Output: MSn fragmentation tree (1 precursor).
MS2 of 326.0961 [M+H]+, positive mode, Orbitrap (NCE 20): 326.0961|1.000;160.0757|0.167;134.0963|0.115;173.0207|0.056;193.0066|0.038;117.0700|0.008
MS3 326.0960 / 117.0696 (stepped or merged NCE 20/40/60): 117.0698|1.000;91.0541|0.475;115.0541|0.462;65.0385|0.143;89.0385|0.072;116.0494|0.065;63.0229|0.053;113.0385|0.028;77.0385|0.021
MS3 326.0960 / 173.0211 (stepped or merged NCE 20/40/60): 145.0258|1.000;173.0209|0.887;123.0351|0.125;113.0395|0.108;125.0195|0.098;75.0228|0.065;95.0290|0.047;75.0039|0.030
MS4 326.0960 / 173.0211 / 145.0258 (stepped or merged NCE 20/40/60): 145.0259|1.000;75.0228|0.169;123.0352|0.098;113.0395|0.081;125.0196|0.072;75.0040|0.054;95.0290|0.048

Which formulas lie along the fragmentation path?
C17H16N3O2S+, minus C8H7N3O2S gives C9H9+
Question: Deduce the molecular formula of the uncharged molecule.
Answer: C17H15N3O2S
Question: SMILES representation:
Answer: C1c2ccccc2CCN1C(=O)Cc1nnc(-c2ccsc2)o1
Question: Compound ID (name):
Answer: 1-(1,2,3,4-TETRAHYDROISOQUINOLIN-2-YL)-2-[5-(THIOPHEN-3-YL)-1,3,4-OXADIAZOL-2-YL]ETHAN-1-ONE
